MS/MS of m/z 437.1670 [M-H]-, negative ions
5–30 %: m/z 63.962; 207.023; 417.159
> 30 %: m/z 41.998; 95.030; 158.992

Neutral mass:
438.1737
Which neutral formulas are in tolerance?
C20H27FN4O4S (+1.3 ppm), C17H34ClF2O6P (-1.6 ppm), C15H34Cl2FN4O3P (+3.0 ppm), C13H32Cl2N6O6 (-4.0 ppm); 104 CHNOPSFCl formulas within 5 ppm
Q: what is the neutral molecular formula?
C20H27FN4O4S
Interpreted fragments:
417.159 C20H25N4O4S-, 207.023 C9H7N2O2S-, 158.992 C6H4FO2S-, 95.030 C6H4F-, 63.962 O2S-, 41.998 CNO-
What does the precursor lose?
FH (hydrogen fluoride) to 417.159
Any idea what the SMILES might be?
CC1CCCN(CCCNC(=O)c2nc(CCS(=O)(=O)c3ccc(F)cc3)no2)C1
Substance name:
3-[2-(4-FLUOROBENZENESULFONYL)ETHYL]-N-[3-(3-METHYLPIPERIDIN-1-YL)PROPYL]-1,2,4-OXADIAZOLE-5-CARBOXAMIDE
Instrument:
Orbitrap ID-X, MSn scans merged into one pseudo-MS2
Collision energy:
merged NCE 15/20/40/60
